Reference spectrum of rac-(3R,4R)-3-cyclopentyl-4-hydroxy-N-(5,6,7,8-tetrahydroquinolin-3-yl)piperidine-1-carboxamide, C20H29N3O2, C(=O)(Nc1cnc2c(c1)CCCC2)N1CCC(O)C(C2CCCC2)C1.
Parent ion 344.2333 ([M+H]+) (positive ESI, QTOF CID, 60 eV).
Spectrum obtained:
133.0406 10.8 = C7H5N2O+
134.0480 3.1 = C7H6N2O+
147.0562 18.2 = C8H7N2O+
175.0875 100.0 = C10H11N2O+
Ion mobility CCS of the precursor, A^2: 193.3
